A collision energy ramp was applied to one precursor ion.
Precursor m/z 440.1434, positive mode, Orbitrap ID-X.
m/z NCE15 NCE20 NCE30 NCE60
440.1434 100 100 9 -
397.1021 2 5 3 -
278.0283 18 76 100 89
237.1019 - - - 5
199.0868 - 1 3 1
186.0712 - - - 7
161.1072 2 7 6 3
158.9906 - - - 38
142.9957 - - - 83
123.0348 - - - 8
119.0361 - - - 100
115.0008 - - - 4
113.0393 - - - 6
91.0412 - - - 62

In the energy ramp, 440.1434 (C23H23FN3O3S+) starts as the base peak and 119.0361 (C7H5NO+) ends as it.
{"adduct": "[M+H]+", "formula": "C23H22FN3O3S", "smiles": "C1CN(c2ccccc2)CCN1C(=O)c1cccc(NS(=O)(=O)c2cccc(F)c2)c1"}
